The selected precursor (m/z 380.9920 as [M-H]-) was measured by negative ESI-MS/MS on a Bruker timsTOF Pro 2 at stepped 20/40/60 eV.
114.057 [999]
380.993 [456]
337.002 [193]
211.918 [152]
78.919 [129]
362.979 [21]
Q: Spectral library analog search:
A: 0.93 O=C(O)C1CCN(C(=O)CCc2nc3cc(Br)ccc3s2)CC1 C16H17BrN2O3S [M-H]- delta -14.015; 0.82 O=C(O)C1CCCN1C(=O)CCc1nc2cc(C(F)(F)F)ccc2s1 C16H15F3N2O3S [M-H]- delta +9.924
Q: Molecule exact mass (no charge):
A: 381.9987
Q: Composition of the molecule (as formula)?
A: C15H15BrN2O3S
Q: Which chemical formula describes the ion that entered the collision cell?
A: C15H14BrN2O3S-
Q: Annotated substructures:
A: carboxylic acid, amide, benzene ring, pyrrolidine, thiazole, aryl bromide
Q: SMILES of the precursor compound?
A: O=C(O)C1CCCN1C(=O)CCc1nc2cc(Br)ccc2s1
